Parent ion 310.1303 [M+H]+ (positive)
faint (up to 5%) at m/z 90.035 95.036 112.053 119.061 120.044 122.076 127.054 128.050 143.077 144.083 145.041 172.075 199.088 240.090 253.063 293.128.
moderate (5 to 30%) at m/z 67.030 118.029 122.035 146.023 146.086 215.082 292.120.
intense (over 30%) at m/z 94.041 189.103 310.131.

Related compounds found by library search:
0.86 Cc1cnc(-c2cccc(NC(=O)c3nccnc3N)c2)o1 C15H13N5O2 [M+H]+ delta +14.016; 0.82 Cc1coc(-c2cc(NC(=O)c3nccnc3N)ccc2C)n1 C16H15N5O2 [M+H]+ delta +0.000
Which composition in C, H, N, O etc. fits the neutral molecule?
C16H15N5O2
Structure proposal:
c1cnc(C(=O)Nc2cccc(-c3nc(C)c(C)o3)c2)c(N)n1
Title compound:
3-amino-N-[3-(4,5-dimethyl-1,3-oxazol-2-yl)phenyl]pyrazine-2-carboxamide
MS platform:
Bruker timsTOF Pro 2
Energy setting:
stepped 20/40/60 eV
CCS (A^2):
178.5
